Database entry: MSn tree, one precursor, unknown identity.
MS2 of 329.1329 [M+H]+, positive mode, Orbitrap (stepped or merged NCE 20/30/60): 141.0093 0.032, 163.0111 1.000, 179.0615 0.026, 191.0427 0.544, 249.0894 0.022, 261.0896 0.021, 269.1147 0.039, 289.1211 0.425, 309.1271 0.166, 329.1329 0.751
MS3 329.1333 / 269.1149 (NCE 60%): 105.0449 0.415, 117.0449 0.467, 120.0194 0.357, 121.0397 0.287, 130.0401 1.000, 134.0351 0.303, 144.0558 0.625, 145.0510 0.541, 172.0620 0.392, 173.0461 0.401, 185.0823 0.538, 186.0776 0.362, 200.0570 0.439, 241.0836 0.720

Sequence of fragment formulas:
C13H16F3N6O+, minus F3H3 gives C13H13N6O+
Determine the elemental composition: C13H15F3N6O. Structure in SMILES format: CCn1cc(C(=O)Nc2nnc(C)n2C2CC2)c(C(F)(F)F)n1.
